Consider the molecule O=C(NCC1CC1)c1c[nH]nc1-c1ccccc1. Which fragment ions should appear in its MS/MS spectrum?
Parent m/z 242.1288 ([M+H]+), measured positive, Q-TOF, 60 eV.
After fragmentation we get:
strong (30-100%): m/z 77.039 / 89.039 / 116.050 / 144.045
medium (5-30%): m/z 91.055 / 102.033 / 104.050 / 115.055 / 130.030 / 171.057
weak (0-5%): m/z 78.048 / 128.050 / 130.040 / 142.053
